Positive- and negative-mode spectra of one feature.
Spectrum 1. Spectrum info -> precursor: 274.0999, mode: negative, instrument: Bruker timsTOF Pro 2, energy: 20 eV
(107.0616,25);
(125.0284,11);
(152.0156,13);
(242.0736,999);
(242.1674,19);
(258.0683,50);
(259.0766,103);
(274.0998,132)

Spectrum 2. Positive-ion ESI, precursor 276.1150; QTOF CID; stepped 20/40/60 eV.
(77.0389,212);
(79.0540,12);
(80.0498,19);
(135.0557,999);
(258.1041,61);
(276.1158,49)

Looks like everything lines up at 275.1072 from 274.0999 as [M-H]-, 275.1077 from 276.1150 as [M+H]+ neutral.
{"formula": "C14H14FN3O2", "fragments": "from the [M-H]- precursor, 259.0766 C13H10FN3O2-; 258.0683 C13H9FN3O2-; 242.0736 C13H9FN3O-", "smiles": "COc1cc(F)ccc1NC(=O)c1cc(C2CC2)[nH]n1"}
